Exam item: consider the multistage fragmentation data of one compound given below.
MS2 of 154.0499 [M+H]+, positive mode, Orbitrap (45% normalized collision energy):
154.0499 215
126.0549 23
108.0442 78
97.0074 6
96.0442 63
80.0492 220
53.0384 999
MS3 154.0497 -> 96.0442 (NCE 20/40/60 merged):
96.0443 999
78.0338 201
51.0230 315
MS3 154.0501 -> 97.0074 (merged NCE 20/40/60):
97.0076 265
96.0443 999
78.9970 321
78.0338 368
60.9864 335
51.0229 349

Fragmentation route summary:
C7H8NO3+ -(C2H2O2)-> C5H6NO+
- Proposed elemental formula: C7H7NO3
- State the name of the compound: 2-cyclopropyl-1,3-oxazole-4-carboxylic acid
- Annotation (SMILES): C1CC1c1nc(C(=O)O)co1
